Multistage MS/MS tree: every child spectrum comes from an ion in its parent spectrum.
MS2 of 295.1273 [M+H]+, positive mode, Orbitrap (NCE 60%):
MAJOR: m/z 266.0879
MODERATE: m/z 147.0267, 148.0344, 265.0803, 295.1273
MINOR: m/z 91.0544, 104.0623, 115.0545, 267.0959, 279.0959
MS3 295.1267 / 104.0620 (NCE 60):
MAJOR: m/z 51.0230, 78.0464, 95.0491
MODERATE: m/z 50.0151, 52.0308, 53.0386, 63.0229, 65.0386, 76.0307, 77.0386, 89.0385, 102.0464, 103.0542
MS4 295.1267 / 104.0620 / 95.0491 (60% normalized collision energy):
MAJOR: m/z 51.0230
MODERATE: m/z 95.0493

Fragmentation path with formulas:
C18H19N2S+, minus C10H11N2S gives C8H8+
FORMULA: C18H18N2S
NAME: Fatostatin
SMILES: CCCc1cc(-c2nc(-c3ccc(C)cc3)cs2)ccn1
